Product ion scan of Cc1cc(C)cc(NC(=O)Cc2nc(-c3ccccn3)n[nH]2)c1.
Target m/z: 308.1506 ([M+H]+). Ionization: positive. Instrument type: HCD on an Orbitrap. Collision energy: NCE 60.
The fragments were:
strong (>30%): 105.044 131.060
medium (5-30%): 104.049 107.073 122.096 187.061
weak (<5%): 96.044 148.075
